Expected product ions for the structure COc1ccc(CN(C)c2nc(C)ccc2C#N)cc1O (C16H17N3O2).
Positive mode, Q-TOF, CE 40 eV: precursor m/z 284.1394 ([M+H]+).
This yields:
m/z: 94.042 abundance: 112
m/z: 122.037 abundance: 260
m/z: 137.060 abundance: 999
